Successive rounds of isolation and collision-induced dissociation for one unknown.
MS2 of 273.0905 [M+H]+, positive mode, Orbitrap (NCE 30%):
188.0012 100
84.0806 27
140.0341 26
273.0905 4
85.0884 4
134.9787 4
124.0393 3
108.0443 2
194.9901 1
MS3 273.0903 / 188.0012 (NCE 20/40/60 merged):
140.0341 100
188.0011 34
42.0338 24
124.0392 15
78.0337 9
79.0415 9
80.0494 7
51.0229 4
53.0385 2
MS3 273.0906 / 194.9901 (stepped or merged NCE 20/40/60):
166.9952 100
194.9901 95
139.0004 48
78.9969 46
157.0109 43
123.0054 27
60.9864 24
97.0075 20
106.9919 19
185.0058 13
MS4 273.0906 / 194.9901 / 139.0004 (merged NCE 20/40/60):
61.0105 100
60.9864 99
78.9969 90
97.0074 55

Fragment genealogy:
C11H17N2O4S+, minus C5H11N gives C6H6NO4S+
Proposed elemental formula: C11H16N2O4S. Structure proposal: Cn1cc(S(=O)(=O)N2CCCCC2)cc1C(=O)O.
